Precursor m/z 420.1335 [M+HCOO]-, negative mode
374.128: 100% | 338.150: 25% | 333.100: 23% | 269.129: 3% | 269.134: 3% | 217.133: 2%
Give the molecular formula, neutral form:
C19H22ClN3O3
So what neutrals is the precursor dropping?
CH2O2 (formic acid from the adduct) to 374.128
Predicted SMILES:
Cc1ccccc1C(=O)NC1CCN(C(=O)Cc2c(C)noc2Cl)CC1
Instrument:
Bruker timsTOF Pro 2
Which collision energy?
stepped 20/40/60 eV
CCS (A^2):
201.4
